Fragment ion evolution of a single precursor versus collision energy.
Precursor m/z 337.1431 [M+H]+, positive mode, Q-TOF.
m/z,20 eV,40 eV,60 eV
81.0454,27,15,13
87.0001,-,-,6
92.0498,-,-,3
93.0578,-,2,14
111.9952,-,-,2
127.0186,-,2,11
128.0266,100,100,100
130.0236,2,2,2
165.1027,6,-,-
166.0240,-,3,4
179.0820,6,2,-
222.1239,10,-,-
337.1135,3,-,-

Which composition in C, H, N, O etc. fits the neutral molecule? C16H21ClN4O2. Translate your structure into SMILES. CN(Cc1cc(Cl)cn1C)C(=O)C1CCCOC1c1cn[nH]c1.
